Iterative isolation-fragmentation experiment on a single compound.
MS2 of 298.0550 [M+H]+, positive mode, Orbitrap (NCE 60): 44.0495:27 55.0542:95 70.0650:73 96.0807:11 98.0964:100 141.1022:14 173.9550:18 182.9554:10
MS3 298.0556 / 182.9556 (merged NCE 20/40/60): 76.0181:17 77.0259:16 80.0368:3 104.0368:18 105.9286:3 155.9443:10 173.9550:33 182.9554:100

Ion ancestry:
C12H17BrN3O+, minus C6H13NO gives C6H4BrN2+
Q: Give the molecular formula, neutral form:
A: C12H16BrN3O
Q: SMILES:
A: CN1CCC(NC(=O)c2ncccc2Br)CC1
Q: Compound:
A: 3-Bromo-N-(1-methylpiperidin-4-yl)picolinamide
